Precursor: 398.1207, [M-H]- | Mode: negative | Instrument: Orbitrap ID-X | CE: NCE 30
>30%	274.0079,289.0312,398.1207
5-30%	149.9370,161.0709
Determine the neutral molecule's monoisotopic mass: 399.1286. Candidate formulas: C13H21F3N5O4P (-0.9 ppm), C17H25N3O4S2 (-1.7 ppm), C25H21NO2S (-3.3 ppm), C19H19FN5O2P (+4.9 ppm), C10H23ClN9O4P (-4.9 ppm); 71 CHNOPSFCl formulas within 5 ppm. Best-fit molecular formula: C17H25N3O4S2. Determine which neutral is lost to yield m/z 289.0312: C7H11N. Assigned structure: CCNS(=O)(=O)c1ccc(C(=O)N=S2(=O)CCCC3(CCCN3)C2)cc1.
